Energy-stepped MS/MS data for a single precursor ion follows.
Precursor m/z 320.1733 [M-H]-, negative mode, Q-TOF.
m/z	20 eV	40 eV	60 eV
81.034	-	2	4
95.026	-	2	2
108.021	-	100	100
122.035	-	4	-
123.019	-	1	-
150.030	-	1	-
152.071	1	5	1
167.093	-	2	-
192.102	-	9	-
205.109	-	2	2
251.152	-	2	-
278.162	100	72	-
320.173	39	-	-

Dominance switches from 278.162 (C13H20N5O2-) to 108.021 (C4H2N3O-) across the collision energy range.
Fragments	278.162 C13H20N5O2-, 108.021 C4H2N3O-
Formula	C15H23N5O3
Smiles	CC(=O)N1CCCCC1C(=O)Nc1cnn(CC(=O)N(C)C)c1
Name	1-acetyl-N-{1-[(dimethylcarbamoyl)methyl]-1H-pyrazol-4-yl}piperidine-2-carboxamide
